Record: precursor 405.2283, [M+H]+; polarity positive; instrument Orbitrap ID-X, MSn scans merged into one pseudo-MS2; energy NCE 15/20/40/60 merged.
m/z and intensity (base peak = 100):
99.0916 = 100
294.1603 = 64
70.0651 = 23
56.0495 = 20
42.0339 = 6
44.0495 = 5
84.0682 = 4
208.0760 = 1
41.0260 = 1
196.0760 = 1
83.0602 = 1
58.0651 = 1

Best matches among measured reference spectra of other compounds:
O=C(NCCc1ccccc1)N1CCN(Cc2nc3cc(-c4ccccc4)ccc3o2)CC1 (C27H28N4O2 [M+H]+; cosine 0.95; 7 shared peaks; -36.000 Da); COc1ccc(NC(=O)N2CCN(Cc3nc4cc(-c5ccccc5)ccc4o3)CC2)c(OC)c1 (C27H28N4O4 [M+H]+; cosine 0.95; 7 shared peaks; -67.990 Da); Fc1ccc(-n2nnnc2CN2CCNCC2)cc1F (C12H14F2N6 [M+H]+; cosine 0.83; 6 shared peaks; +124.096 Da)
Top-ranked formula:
C24H28N4O2
Detected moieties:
tertiary amine; urea; benzene ring; piperazine
Record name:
N-cyclopentyl-4-[(5-phenyl-1,3-benzoxazol-2-yl)methyl]piperazine-1-carboxamide
What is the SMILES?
c1(-c2ccc3oc(CN4CCN(C(=O)NC5CCCC5)CC4)nc3c2)ccccc1
